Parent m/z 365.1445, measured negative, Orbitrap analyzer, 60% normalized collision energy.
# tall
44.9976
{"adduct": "[M+HCOO]-", "candidate_formulas": "C13H19F3N4O2 (+0.9 ppm), C10H20F4N4O3 (-2.7 ppm), C9H21N8O3P (-3.5 ppm), C16H18F2N4O (+4.5 ppm), C12H24ClF3N2O2 (-4.8 ppm); 17 CHNOPSFCl formulas within 5 ppm", "formula": "C13H19F3N4O2", "groups": "carbamate, trifluoromethyl", "smiles": "FC(F)(F)C1CCc2nnc(CNC(=O)OC(C)(C)C)n2C1"}
